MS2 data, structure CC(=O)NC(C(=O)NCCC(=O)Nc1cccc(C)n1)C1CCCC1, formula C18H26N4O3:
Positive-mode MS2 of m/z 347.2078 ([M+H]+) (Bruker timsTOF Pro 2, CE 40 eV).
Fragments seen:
163.087 (100, C9H11N2O+), 98.098 (90, C6H12N+), 140.108 (69, C8H14NO+), 109.077 (60, C6H9N2+), 145.077 (35, C9H9N2+), 92.051 (14, C6H6N+), 81.071 (9, C6H9+), 126.093 (6, C7H12NO+)
CCS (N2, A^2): 184.1
